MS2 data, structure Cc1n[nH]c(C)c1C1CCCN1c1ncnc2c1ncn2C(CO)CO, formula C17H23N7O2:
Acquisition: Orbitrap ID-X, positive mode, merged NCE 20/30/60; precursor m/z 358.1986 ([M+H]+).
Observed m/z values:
big peaks: 188.0932 / 262.1300
mid-size peaks: 108.0807 / 149.1074 / 358.1986
small peaks: 93.0572 / 109.0759 / 134.0838 / 136.0618 / 147.0917 / 148.0617 / 171.0666 / 173.0697 / 210.0988
